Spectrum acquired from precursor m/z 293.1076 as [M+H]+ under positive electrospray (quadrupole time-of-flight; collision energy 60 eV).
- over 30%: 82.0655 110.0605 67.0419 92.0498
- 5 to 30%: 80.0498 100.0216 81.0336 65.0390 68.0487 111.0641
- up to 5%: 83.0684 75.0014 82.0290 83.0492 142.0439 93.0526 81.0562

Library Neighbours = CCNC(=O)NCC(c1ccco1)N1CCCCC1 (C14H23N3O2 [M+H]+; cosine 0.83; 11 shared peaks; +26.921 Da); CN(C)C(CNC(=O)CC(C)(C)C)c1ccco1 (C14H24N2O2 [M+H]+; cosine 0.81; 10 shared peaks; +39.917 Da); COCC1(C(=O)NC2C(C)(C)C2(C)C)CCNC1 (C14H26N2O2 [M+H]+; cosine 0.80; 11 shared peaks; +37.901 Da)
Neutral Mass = 292.0994
Candidate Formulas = C13H13F5N2 (+1.5 ppm), C13H16N4O2S (+3.2 ppm), C20H17Cl (-5.3 ppm), C12H20O6S (+7.8 ppm); 40 CHNOPSFCl formulas within 10 ppm
Formula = C13H16N4O2S
Groups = amide; piperidine; pyrrolidine
Smiles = C1CC1c1nsc(NC(=O)C23CC2CN(C(C)=O)C3)n1
Name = 3-acetyl-N-(3-cyclopropyl-1,2,4-thiadiazol-5-yl)-3-azabicyclo[3.1.0]hexane-1-carboxamide
